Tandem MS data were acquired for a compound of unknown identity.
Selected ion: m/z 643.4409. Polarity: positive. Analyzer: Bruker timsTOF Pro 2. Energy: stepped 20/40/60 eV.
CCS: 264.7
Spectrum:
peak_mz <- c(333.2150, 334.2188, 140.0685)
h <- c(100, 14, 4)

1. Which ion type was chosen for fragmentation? [2M+Na]+
2. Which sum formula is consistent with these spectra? C17H30N2O3
3. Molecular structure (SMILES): O=C(NC1CCC2(CCCCC2)CC1)N1CC(O)CC1CO
